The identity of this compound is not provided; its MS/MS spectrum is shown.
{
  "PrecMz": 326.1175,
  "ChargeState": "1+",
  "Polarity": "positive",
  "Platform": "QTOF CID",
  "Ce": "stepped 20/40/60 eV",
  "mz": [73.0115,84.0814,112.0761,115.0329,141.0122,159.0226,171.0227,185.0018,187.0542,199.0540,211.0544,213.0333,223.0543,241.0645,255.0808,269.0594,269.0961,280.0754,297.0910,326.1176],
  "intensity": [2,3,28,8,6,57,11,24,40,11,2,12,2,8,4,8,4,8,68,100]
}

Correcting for [M+H]+, the parent compound comes out at 326.1175 - 1.0073 = 325.1102 Da.
Entry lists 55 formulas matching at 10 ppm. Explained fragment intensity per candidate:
C14H19N3O4S +1.8 ppm, 99%
C13H21ClFNO5 +3.1 ppm, 97%
C9H20ClN7O2S +4.5 ppm, 99%
Candidate C14H19N3O4S preferred (+1.8 ppm, RDBE 7); candidates such as C9H20ClN7O2S achieve the same coverage only with more heteroatom kinds.
Main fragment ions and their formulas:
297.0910 C13H17N2O4S+, loss of CH3N
280.0754 C12H14N3O3S+, loss of ethanol (C2H6O)
269.0594 C11H13N2O4S+, loss of C3H7N
241.0645 C10H13N2O3S+, loss of C4H7NO
213.0333 C8H9N2O3S+, loss of C6H11NO
199.0540 C8H11N2O2S+, loss of C6H9NO2
187.0542 C7H11N2O2S+, loss of C7H9NO2
185.0018 C6H5N2O3S+, loss of C8H15NO
112.0761 C6H10NO+, loss of C8H10N2O3S
Compound: CCOC(=O)c1sc(NC(=O)C2(C)CCC(=O)NC2)nc1C; Formula: C14H19N3O4S
